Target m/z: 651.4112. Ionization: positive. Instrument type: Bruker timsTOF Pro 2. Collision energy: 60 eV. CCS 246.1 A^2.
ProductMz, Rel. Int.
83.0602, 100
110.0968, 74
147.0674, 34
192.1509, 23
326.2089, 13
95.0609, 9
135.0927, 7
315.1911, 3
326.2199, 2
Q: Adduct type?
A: [2M+H]+
Q: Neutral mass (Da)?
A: 325.2015
Q: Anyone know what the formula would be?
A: C17H23N7
Q: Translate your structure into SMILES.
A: CN(CC1CCCN(C)C1c1cncn1C)c1cnc(C#N)cn1
